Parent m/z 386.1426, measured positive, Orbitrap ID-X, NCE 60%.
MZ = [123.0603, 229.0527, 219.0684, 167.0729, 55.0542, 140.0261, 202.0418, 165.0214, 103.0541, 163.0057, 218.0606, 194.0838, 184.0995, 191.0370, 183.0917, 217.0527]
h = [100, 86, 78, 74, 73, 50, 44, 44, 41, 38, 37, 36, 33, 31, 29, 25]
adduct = [M+H]+
neutral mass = 385.1357
formula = C21H21ClFN3O
fragments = 229.0527 C13H10ClN2+; 219.0684 C12H12ClN2+; 123.0603 C8H8F+
smiles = C1CN(c2ccc(Cl)cc2C#N)CCC1C(=O)NCCc1ccccc1F
